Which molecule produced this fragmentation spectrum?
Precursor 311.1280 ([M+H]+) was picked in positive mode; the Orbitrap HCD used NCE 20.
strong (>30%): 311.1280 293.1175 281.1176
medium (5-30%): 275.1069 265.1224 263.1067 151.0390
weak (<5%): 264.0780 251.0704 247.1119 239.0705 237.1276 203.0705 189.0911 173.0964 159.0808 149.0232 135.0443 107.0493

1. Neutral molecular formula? C19H18O4
2. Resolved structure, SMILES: CC1Cc2ccc3c(c2C(O)C1)C(=O)c1cccc(O)c1C3O
